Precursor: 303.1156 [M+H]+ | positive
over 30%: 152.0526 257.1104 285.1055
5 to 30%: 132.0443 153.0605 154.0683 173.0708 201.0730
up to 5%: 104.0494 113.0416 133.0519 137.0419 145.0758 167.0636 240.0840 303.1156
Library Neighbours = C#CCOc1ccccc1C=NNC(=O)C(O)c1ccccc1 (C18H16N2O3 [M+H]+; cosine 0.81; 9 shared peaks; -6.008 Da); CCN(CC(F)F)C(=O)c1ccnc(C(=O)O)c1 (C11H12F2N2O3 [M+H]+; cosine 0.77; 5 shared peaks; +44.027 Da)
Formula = C16H18N2O2S
Precursor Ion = C16H19N2O2S+
Fragments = 285.1055 C16H17N2OS+; 257.1104 C15H17N2S+; 173.0708 C10H9N2O+; 154.0683 C8H12NS+; 153.0605 C8H11NS+; 152.0526 C8H10NS+; 145.0758 C9H9N2+; 132.0443 C8H6NO+
Smiles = CCc1ccc(C(C)=NNC(=O)C(O)c2ccccc2)s1
Instrument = Orbitrap ID-X
Collision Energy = 20% (normalized)
